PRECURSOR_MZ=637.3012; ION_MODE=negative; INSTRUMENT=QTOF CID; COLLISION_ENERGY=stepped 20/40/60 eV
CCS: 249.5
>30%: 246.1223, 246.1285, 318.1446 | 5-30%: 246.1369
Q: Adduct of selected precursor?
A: [2M-H]-
Q: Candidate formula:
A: C16H21N3O4
Q: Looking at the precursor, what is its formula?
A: C32H41N6O8-
Q: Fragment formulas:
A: 318.1446 C16H20N3O4-
